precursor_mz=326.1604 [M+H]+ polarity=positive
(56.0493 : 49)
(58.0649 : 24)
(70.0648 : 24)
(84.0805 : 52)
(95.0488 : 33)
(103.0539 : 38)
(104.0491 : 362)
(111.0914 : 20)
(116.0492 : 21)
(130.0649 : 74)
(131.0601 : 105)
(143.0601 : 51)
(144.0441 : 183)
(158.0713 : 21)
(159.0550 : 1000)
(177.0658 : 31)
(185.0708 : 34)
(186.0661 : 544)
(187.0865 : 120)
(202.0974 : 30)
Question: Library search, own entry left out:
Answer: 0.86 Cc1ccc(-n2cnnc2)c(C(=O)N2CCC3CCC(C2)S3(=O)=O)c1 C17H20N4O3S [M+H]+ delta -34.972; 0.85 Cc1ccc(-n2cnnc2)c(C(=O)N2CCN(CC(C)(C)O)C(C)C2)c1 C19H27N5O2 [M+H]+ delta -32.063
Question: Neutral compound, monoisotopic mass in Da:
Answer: 325.1539
Question: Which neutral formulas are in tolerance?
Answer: C17H27NOS2 (-0.9 ppm), C17H19N5O2 (-2.3 ppm), C10H24FN7S2 (+3.9 ppm); 15 CHNOPSFCl formulas within 5 ppm
Question: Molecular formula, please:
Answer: C17H19N5O2
Question: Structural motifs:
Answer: amide; lactam; benzene ring; piperazine
Question: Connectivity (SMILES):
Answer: Cc1ccc(-n2cnnc2)c(C(=O)N2CCN(C3CC3)C(=O)C2)c1
Question: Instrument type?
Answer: Orbitrap ID-X
Question: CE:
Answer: NCE 60
